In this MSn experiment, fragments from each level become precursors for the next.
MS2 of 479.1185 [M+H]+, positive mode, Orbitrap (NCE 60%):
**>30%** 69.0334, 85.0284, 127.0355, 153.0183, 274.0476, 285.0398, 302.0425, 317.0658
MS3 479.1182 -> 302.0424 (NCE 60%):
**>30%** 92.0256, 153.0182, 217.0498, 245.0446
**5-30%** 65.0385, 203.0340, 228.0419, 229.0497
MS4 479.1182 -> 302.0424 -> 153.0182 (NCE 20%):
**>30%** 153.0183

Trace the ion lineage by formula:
C22H23O12+ -(C7H13O5)-> C15H10O7+
Question: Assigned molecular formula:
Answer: C22H22O12
Question: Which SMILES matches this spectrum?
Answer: COc1cc(-c2oc3cc(O)cc(O)c3c(=O)c2OC2OC(CO)C(O)C(O)C2O)ccc1O
Question: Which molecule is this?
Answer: isorhamnetin-3-O-glucoside
